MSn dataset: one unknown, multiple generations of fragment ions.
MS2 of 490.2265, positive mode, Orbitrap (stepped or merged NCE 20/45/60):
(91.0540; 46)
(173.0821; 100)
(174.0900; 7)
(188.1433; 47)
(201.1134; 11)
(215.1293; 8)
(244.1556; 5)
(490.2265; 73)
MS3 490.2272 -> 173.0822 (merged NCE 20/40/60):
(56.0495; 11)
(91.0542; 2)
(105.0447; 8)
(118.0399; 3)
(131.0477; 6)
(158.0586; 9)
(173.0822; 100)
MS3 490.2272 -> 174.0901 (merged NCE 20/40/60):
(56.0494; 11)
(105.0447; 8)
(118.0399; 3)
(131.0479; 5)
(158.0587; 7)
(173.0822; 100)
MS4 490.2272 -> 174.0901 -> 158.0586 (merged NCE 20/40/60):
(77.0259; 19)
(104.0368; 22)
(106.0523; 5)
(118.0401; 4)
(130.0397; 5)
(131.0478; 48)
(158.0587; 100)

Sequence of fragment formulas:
C27H32N5O2S+ -(C18H23NO2S)-> C9H9N4+
C27H32N5O2S+ -(C18H22NO2S)-> C9H10N4+ -(CH4)-> C8H6N4+
{"adduct": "[M+H]+", "formula": "C27H31N5O2S", "smiles": "Cc1ccc(S(=O)(=O)n2ccc3c(N(C)C4CN(Cc5ccccc5)CCC4C)ncnc32)cc1"}
